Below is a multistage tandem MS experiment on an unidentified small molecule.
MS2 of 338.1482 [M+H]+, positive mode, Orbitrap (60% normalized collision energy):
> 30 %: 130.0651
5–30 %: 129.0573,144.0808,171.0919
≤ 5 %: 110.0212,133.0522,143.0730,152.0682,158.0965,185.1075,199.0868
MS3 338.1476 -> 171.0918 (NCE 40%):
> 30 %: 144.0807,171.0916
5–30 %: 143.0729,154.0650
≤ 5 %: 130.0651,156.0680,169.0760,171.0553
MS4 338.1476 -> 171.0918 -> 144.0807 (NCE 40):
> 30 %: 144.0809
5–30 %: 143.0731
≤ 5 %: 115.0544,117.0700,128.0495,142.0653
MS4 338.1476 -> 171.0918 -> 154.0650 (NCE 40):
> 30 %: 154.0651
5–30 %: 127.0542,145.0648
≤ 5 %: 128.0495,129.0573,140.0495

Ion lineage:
C17H19F3N3O+ -(C6H8F3NO)-> C11H11N2+ -(CHN)-> C10H10N+
C17H19F3N3O+ -(C6H8F3NO)-> C11H11N2+ -(H3N)-> C11H8N+
Best-fit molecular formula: C17H18F3N3O
Structure, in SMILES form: CC1CN(C(=O)c2ccnc3ccccc23)CCN1CC(F)(F)F
